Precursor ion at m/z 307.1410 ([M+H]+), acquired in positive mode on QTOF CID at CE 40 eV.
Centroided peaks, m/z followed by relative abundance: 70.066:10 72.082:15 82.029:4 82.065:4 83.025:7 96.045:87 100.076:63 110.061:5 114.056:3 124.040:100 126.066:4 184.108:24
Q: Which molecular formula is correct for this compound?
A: C14H18N4O4
Q: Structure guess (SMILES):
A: Cc1noc(C2CN(C(=O)Cc3cc(C)on3)CC(C)O2)n1
